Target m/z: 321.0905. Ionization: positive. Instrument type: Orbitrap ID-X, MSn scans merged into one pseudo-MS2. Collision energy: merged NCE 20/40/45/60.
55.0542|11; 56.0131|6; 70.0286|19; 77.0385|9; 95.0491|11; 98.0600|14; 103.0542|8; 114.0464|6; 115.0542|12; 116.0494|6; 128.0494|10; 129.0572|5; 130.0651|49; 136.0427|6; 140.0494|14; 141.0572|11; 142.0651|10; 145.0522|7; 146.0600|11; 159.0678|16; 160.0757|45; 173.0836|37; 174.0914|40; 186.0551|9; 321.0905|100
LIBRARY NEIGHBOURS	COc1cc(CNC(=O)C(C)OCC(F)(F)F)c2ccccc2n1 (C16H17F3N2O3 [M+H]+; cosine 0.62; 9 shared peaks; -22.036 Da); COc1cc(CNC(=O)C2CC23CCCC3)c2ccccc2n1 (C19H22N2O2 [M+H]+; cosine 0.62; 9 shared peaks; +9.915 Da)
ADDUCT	[M+H]+
FORMULA	C15H16N2O4S
SMILES	COc1cc(C(=O)N2CCS(=O)(=O)CC2)c2ccccc2n1
